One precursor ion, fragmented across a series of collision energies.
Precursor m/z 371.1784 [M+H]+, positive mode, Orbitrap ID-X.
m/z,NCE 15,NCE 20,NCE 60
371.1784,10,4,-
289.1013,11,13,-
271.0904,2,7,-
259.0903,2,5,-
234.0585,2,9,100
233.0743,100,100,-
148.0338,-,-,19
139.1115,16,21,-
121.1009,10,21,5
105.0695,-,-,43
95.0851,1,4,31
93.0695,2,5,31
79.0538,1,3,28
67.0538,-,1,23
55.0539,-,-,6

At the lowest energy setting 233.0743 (C12H13N2OS+) is the base peak; at the highest, 234.0585 (C12H12NO2S+) is.
FORMULA: C21H26N2O2S
SMILES: Cc1ccc(Cc2nc(C(=O)NC3CCOC4(CCCC4)C3)cs2)cc1
